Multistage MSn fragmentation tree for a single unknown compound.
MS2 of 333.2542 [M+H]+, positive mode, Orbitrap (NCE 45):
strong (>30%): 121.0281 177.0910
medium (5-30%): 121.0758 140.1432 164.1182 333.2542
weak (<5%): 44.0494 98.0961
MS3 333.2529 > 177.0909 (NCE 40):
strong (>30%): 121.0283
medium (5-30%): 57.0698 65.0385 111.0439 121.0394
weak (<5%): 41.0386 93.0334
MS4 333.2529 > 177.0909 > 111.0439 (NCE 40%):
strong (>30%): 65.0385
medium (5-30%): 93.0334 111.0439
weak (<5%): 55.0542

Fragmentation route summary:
C20H33N2O2+ -(C9H20N2)-> C11H13O2+
{"formula": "C20H32N2O2", "smiles": "CCCCOc1ccc(C(=O)NCC2CCN(C(C)C)CC2)cc1"}
